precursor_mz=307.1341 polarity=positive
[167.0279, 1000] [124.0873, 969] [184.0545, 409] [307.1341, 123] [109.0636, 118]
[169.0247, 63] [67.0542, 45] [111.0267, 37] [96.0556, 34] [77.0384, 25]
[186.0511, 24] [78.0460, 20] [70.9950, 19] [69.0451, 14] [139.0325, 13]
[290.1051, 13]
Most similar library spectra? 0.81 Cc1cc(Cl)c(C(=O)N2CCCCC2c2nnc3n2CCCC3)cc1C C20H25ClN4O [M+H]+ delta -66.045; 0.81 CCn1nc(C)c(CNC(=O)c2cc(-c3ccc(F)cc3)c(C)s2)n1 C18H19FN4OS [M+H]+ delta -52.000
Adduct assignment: [M+H]+
Possible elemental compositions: C13H18N6OS (+1.8 ppm), C15H27ClS2 (+8.3 ppm), C7H18ClF3N8 (-8.8 ppm), C9H20F2N2O7 (+9.7 ppm); 39 CHNOPSFCl formulas within 10 ppm
Molecular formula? C13H18N6OS
Write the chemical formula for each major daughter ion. 184.0545 C7H10N3OS+, 167.0279 C7H7N2OS+, 124.0873 C6H10N3+, 96.0556 C4H6N3+
Can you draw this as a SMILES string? CCc1n[nH]c(C(C)Sc2nnc(C)c(C)c2C(N)=O)n1
Instrument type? Bruker timsTOF Pro 2
Collision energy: stepped 20/40/60 eV
CCS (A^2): 170.9
